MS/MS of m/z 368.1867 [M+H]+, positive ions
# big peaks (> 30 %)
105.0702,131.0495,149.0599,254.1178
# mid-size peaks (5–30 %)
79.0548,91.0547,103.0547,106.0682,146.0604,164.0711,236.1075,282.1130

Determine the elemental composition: C22H25NO4
Looking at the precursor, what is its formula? C22H26NO4+
Interpreted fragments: 282.1130 C17H16NO3+; 254.1178 C16H16NO2+; 236.1075 C16H14NO+; 149.0599 C9H9O2+; 146.0604 C9H8NO+; 131.0495 C9H7O+; 105.0702 C8H9+; 103.0547 C8H7+
Are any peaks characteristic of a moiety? 91.0547 = benzyl/tropylium
Canonical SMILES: O=C(O)c1cccc(CCNC(=O)C(OC2CCCC2)c2ccccc2)c1
Name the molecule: 3-{2-[2-(cyclopentyloxy)-2-phenylacetamido]ethyl}benzoic acid
Instrument: Bruker timsTOF Pro 2
Energy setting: 40 eV
CCS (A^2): 186.4
